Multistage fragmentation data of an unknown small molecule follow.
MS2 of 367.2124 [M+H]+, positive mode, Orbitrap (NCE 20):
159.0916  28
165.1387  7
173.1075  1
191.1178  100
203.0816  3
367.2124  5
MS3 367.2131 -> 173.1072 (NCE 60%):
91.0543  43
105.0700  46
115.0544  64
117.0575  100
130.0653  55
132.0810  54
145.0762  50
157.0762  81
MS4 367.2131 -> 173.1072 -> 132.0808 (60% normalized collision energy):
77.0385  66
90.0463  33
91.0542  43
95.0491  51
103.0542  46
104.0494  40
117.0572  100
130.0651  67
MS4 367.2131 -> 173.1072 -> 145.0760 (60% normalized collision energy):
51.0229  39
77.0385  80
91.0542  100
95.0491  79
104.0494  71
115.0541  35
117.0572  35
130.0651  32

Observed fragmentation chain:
C21H27N4O2+ -(C10H14N2O2)-> C11H13N2+ -(C2H3N)-> C9H10N+
C21H27N4O2+ -(C10H14N2O2)-> C11H13N2+ -(C2H4)-> C9H9N2+
Question: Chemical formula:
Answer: C21H26N4O2
Question: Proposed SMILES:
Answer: Cn1cc(C(=O)NCCC2C(=O)Nc3ccccc32)c(C2CCCCC2)n1
